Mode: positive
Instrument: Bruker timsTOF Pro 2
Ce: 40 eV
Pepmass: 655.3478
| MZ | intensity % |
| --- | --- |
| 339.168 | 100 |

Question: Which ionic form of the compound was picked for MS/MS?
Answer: [2M+Na]+
Question: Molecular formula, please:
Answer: C18H24N2O3
